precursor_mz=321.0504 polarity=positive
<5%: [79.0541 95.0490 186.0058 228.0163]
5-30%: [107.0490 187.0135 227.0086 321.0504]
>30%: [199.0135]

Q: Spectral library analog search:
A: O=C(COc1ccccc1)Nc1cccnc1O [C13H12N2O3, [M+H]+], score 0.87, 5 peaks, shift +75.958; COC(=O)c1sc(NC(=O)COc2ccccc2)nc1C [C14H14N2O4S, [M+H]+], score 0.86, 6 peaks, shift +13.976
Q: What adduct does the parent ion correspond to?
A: [M+H]+
Q: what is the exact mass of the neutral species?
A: 320.0431
Q: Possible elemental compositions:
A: C15H10F2N2O2S (+0.1 ppm), C8H18FN2O4PS2 (+0.5 ppm), C13H12F3O4P (+1.9 ppm), C8H7F3N8OS (+4.9 ppm); 49 CHNOPSFCl formulas within 5 ppm
Q: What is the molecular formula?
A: C15H10F2N2O2S
Q: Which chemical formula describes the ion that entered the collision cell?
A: C15H11F2N2O2S+
Q: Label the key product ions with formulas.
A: 199.0135 C8H5F2N2S+; 187.0135 C7H5F2N2S+; 107.0490 C7H7O+
Q: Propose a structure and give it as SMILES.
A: c1cccc(OCC(=O)Nc2nc3c(F)cc(F)cc3s2)c1
Q: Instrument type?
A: Orbitrap ID-X
Q: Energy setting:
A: NCE 30
